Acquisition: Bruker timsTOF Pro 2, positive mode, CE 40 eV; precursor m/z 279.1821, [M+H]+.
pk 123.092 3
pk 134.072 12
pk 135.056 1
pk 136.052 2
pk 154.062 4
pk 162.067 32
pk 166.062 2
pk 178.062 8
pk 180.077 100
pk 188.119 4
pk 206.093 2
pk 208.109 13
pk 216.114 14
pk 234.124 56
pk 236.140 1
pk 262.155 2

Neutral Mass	278.1743
Formula	C14H22N4O2
Precursor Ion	C14H23N4O2+
Fragments	234.124 C12H16N3O2+, 216.114 C12H14N3O+, 208.109 C10H14N3O2+, 188.119 C11H14N3+, 180.077 C8H10N3O2+, 178.062 C8H8N3O2+, 162.067 C8H8N3O+, 134.072 C7H8N3+
Smiles	CCOC(=O)c1cnc(N2CCNC(C)(C)C2)nc1C
